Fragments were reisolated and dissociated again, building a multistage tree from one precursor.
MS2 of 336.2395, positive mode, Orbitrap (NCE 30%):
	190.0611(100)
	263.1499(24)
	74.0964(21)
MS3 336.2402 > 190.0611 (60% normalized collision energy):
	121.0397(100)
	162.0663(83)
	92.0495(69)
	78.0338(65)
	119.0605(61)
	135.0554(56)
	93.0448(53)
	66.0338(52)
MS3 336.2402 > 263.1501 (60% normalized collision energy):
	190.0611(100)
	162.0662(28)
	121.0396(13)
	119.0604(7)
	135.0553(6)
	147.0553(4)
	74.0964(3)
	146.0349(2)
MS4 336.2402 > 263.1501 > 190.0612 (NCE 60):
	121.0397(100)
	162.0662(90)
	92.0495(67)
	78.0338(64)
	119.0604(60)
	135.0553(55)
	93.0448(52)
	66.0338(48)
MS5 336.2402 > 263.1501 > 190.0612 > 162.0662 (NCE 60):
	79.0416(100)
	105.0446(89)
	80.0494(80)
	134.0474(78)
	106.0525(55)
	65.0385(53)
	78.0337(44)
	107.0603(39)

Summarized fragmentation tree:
C17H30N5O2+ -(C8H22N2)-> C9H8N3O2+
C17H30N5O2+ -(C4H11N)-> C13H19N4O2+ -(C4H11N)-> C9H8N3O2+ -(CO)-> C8H8N3O+
adduct: [M+H]+
formula: C17H29N5O2
smiles: C(C)N(CC)C(=O)Nc1cc(NC(=O)N(CC)CC)c(C)nc1C
name: N'-(5-{[(diethylamino)carbonyl]amino}-2,6-dimethyl-3-pyridinyl)-N,N-diethylurea
